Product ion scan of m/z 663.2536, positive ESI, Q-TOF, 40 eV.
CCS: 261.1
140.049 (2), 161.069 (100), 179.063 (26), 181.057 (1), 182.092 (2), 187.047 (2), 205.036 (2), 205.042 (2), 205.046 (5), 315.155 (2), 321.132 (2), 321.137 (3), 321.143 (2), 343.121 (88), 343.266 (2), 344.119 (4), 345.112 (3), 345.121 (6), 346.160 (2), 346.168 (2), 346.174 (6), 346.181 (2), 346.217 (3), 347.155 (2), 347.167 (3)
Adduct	[2M+Na]+
Neutral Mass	320.1307
Formula	C15H20N4O2S
Precursor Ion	C30H40N8NaO4S2+
Smiles	CCc1nc(C(C)NC(=O)Nc2nc(C)ccc2OC)cs1
Name	3-[1-(2-ethyl-1,3-thiazol-4-yl)ethyl]-1-(3-methoxy-6-methylpyridin-2-yl)urea
